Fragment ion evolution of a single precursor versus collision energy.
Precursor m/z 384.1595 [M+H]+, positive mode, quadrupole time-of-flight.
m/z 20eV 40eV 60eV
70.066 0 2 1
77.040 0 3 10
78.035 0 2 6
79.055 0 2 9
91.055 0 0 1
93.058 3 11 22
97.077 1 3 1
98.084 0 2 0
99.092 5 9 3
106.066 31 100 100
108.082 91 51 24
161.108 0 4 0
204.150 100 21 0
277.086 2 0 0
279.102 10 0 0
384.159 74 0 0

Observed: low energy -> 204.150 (C12H18N3+) base peak; high energy -> 106.066 (C7H8N+) base peak.
Q: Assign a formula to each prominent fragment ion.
279.102 C13H16ClN4O+, 204.150 C12H18N3+, 108.082 C7H10N+, 106.066 C7H8N+, 93.058 C6H7N+
Deduce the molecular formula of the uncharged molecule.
C20H22ClN5O
Candidate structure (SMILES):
C1CN(Cc2nc(-c3ccc(Cl)cc3)no2)CCN1Cc1cccnc1C
